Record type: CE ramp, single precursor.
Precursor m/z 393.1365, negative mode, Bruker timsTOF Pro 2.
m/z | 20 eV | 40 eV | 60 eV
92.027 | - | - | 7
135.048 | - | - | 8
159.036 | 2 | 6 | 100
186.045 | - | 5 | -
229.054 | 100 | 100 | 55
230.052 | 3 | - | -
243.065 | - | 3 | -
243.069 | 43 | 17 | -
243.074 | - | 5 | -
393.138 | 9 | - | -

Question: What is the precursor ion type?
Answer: [M-H]-
Question: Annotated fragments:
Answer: 243.069 C12H8FN4O-, 229.054 C11H6FN4O-
Question: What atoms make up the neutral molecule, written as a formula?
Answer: C21H19FN4O3
Question: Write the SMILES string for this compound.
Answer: O=c1c2cnn(-c3ccc(F)cc3)c2ncn1CC(O)COCc1ccccc1
